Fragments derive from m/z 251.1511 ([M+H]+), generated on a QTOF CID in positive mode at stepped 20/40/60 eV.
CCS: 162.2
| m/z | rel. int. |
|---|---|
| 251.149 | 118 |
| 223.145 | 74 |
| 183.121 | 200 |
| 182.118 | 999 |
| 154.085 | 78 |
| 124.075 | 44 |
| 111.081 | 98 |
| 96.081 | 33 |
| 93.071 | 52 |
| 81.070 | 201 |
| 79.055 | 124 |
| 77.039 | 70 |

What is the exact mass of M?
250.1430
Precursor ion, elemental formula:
C12H19N4O2+
Fragmentation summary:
182.118 C10H16NO2+; 81.070 C6H9+; 79.055 C6H7+
Propose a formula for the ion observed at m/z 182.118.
C10H16NO2+
Which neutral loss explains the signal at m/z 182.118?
C2H3N3
Determine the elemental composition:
C12H18N4O2
Count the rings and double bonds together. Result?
6
Anyone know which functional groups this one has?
amide; pyrrolidine
Any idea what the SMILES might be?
O=C(CCn1ccnn1)N1CCC2(CCOC2)C1
